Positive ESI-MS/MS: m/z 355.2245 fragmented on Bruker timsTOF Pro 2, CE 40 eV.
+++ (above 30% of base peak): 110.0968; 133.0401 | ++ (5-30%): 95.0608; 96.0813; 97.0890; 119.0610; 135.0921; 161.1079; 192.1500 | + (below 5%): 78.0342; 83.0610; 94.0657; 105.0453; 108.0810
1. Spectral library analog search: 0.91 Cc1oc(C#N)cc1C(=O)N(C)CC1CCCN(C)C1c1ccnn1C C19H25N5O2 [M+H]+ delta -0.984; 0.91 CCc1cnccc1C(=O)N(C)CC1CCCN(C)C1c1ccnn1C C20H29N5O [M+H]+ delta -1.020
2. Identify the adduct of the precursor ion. [M+H]+
3. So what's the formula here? C19H26N6O
4. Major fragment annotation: 135.0921 C8H11N2+; 133.0401 C7H5N2O+; 110.0968 C7H12N+
5. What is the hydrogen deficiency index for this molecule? 10
6. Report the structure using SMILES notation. CN(CC1CCCN(C)C1c1ccnn1C)C(=O)c1cc(C#N)cn1C
